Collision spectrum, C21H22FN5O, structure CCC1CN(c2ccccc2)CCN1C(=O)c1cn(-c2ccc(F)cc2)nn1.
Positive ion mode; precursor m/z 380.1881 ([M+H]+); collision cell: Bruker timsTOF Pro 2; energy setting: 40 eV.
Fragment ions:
# Peak m/z | abundance
95.0297 | 0.02
104.0505 | 0.06
106.0659 | 0.04
109.0455 | 0.03
118.0658 | 0.03
120.0814 | 0.04
122.0407 | 0.06
124.0582 | 0.11
130.0663 | 0.03
132.0816 | 0.22
134.0411 | 0.02
136.0567 | 0.04
136.0766 | 0.08
148.0566 | 0.05
148.1130 | 0.02
160.1016 | 0.15
162.0449 | 0.22
164.0514 | 1.00
189.1393 | 0.05
192.0831 | 0.06
Ion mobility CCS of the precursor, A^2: 199.2
